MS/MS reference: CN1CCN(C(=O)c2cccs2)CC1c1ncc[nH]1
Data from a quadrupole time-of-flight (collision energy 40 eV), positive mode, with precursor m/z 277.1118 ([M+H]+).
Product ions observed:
# m/z  intensidade
110.990  100
98.084  52
97.076  16
209.075  14
69.045  7
179.065  3
83.061  2
Ion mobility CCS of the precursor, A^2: 158.7
